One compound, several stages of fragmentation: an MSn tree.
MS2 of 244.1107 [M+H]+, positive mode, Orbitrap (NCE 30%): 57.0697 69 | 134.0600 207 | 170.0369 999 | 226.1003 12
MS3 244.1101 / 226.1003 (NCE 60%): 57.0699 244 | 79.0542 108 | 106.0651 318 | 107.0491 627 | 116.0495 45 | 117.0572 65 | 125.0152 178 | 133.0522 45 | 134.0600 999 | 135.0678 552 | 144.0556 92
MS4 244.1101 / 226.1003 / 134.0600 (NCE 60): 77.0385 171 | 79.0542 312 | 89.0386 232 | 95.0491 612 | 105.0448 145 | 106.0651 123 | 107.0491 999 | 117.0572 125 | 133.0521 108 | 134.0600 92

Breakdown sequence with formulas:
C12H19ClNO2+, minus H2O gives C12H17ClNO+, minus C4H9Cl gives C8H8NO+
1. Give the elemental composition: C12H18ClNO2
2. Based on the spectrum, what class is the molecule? Halophenols
3. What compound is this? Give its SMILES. CC(C)(C)NCC(O)c1ccc(O)cc1Cl
4. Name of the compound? Hoku-81
